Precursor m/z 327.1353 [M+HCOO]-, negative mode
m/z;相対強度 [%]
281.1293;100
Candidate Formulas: C17H18N2O2 (+1.0 ppm), C14H22ClF3 (+3.1 ppm), C12H19ClN6 (+4.0 ppm); 12 CHNOPSFCl formulas within 5 ppm
Formula: C17H18N2O2
Precursor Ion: C18H19N2O4-
Fragments: 281.1293 C17H17N2O2-
Neutral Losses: CH2O2 (formic acid from the adduct) to 281.1293
Smiles: C(=O)(NCc1cncc(O)c1)C1CC1(C)c1ccccc1
Instrument: Orbitrap ID-X
Collision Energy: NCE 20
